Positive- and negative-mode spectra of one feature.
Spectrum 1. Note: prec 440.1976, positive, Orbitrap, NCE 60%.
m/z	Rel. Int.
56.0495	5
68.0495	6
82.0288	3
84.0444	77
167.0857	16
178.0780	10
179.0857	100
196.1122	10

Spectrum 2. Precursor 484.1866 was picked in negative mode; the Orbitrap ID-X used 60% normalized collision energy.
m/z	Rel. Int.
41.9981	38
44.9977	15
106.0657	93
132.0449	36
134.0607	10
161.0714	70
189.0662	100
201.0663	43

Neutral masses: 439.1903 from 440.1976 as [M+H]+, 439.1884 from 484.1866 as [M+HCOO]-.
{"formula": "C27H25N3O3", "fragments": "from the [M+HCOO]- precursor, 201.0663 C11H9N2O2-; 189.0662 C10H9N2O2-; 161.0714 C9H9N2O-; 106.0657 C7H8N-; 41.9981 CNO-", "smiles": "Cc1cccc(N2C(=O)NC(CCC(=O)N3Cc4ccccc4-c4ccccc4C3)C2=O)c1"}
